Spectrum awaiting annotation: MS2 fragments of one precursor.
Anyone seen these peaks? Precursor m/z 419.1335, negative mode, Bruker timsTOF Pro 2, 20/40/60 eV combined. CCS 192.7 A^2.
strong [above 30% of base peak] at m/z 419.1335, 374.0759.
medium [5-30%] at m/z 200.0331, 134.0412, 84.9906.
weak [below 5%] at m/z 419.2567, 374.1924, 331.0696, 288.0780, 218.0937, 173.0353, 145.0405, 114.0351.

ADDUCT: [M-H]-
NEUTRAL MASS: 420.1409
PRECURSOR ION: C20H18F3N4O3-
FRAGMENTS: 374.0759 C18H11F3N3O3-, 200.0331 C9H5F3NO-, 84.9906 CF3O-
NEUTRAL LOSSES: C2H7N (dimethylamine or ethylamine) to 374.0759
FORMULA: C20H19F3N4O3
RDBE: 12
GROUPS: amide; urea; benzene ring; indole; trifluoromethyl
SMILES: CN(C)C(=O)Nc1cccc(CNC(=O)c2cc3c(OC(F)(F)F)cccc3[nH]2)c1
